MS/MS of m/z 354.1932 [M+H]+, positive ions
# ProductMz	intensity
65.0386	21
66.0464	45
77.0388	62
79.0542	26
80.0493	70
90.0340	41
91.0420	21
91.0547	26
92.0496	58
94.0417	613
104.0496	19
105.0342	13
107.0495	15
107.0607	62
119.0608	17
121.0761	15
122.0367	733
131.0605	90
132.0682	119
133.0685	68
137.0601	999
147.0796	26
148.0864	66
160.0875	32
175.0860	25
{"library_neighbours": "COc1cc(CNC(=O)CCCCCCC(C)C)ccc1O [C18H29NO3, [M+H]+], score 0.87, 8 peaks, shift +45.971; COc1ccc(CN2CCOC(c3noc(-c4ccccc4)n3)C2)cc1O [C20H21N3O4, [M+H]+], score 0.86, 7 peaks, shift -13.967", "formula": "C19H23N5O2", "diagnostic_ions": "91.0547 = benzyl/tropylium, 77.0388 = phenyl", "smiles": "COc1cc(CNc2cccc(-n3nnnc3C)c2)ccc1OC(C)C", "instrument": "Bruker timsTOF Pro 2", "collision_energy": "60 eV", "ccs": "186.8"}
